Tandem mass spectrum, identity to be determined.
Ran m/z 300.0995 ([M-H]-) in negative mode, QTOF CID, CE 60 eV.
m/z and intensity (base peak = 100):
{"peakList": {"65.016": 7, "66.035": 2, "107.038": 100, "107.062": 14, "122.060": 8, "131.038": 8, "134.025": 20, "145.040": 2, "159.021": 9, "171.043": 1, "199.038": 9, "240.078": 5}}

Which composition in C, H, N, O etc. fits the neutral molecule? C15H15N3O4. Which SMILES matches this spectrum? COc1cc(NC(=O)c2cc(C3CC3)[nH]n2)ccc1C(=O)O.
